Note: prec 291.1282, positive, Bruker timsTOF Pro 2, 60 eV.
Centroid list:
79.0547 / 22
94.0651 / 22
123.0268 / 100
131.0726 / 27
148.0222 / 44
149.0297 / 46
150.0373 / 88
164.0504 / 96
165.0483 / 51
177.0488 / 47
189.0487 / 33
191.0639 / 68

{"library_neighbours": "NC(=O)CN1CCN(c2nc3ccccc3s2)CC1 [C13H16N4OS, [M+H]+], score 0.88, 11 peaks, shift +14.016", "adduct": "[M+H]+", "formula": "C14H18N4OS", "name": "2-[4-(7-methyl-1,3-benzothiazol-2-yl)piperazin-1-yl]acetamide", "smiles": "Cc1cccc2nc(N3CCN(CC(N)=O)CC3)sc12"}
